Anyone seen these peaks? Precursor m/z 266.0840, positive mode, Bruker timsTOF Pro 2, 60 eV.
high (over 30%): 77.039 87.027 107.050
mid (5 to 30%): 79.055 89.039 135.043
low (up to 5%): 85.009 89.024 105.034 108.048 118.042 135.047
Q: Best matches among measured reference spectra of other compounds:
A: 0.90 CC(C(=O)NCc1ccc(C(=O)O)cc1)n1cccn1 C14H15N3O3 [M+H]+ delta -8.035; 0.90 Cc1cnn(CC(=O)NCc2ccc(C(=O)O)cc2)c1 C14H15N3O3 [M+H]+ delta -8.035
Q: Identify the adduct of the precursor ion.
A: [M+H]+
Q: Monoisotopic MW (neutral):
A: 265.0773
Q: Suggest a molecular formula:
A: C13H15NO3S
Q: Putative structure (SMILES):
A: c1cc(CNC(=O)C2CCSC2)ccc1C(=O)O
